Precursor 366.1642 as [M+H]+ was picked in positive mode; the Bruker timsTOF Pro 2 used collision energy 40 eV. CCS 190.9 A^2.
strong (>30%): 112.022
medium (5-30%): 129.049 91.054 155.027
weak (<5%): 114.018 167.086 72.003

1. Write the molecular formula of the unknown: C21H23N3OS
2. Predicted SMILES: Cc1csc(CNC(=O)NCCC(c2ccccc2)c2ccccc2)n1
3. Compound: 1-(3,3-diphenylpropyl)-3-[(4-methyl-1,3-thiazol-2-yl)methyl]urea
